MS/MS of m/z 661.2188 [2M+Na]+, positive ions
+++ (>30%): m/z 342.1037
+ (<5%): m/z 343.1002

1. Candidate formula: C13H16F3N3O3
2. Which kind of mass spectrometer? Bruker timsTOF Pro 2
3. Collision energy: stepped 20/40/60 eV
4. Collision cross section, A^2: 240.7
